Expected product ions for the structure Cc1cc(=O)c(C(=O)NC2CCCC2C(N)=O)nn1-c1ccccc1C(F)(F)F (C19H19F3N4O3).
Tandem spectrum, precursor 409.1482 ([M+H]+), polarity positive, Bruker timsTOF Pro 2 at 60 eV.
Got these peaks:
<pre>
281.059;10,
280.069;20,
253.058;100,
205.057;16,
186.053;4,
184.037;5,
178.047;3,
156.068;6,
155.061;3,
95.049;86,
67.054;14,
65.039;5
</pre>
